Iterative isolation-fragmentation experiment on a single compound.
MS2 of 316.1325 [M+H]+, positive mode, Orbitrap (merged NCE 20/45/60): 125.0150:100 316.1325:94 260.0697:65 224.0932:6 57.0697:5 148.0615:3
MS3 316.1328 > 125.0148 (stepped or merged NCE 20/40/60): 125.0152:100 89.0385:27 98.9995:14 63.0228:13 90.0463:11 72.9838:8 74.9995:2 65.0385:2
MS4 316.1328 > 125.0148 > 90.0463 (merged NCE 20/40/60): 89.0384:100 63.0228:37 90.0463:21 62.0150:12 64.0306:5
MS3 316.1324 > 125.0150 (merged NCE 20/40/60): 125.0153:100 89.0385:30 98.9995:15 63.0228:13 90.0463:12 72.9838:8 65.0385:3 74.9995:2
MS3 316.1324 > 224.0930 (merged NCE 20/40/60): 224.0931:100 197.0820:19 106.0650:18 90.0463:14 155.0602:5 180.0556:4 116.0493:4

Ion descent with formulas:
C16H19ClN5+ -(C9H13N5)-> C7H6Cl+ -(Cl)-> C7H6+
C16H19ClN5+ -(C4H9Cl)-> C12H10N5+
What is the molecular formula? C16H18ClN5
Give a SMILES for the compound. CCC(C)Nc1ncnc2c1cnn2Cc1ccc(Cl)cc1
